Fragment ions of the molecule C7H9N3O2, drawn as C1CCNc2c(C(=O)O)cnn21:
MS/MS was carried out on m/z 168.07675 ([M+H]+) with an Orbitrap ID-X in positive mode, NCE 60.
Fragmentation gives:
{140.04541, 100} "C5H6N3O2+"
{122.03466, 85} "C5H4N3O+"
{95.02378, 68} "C4H3N2O+"
{94.03976, 12} "C4H4N3+"
{68.01285, 11}
{66.03358, 7}
{96.05540, 6} "C4H6N3+"
{67.02885, 5} "C3H3N2+"
